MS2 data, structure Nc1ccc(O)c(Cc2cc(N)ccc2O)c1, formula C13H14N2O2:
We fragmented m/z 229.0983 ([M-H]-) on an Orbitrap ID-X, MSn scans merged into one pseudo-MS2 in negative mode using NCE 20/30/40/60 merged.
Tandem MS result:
S (over 30%)	108.0449 [C6H6NO-]
M (5 to 30%)	93.0342 [C6H5O-] 107.0372 [C6H5NO-] 120.0448 [C7H6NO-] 229.0963 [C13H13N2O2-]
W (up to 5%)	78.0346 [C5H4N-]
